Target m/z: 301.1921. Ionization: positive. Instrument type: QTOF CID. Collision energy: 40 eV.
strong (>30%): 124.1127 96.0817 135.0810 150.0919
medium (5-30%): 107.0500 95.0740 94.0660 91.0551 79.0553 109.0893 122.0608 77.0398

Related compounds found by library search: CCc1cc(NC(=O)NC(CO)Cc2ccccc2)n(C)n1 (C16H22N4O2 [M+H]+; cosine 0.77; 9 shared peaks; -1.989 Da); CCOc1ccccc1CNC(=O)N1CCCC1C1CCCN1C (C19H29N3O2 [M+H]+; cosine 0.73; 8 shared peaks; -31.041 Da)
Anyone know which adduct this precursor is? [M+H]+
Neutral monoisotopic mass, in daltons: 300.1838
Formula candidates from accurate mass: C11H24N8S (+1.2 ppm), C9H26FN6O2P (+3.1 ppm), C18H24N2O2 (+3.5 ppm), C8H22F2N8O2 (+4.8 ppm), C11H21FN8O (+8.6 ppm); 19 CHNOPSFCl formulas within 10 ppm
Which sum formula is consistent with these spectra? C18H24N2O2
Proposed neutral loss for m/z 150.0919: C9H13NO
Substructure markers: 91.0551 = benzyl/tropylium, 77.0398 = phenyl
How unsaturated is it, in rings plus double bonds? 8
Please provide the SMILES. CCOc1cccc(CNC(=O)c2cc(C)n(CC)c2C)c1
Any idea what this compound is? N-[(3-ethoxyphenyl)methyl]-1-ethyl-2,5-dimethyl-1H-pyrrole-3-carboxamide
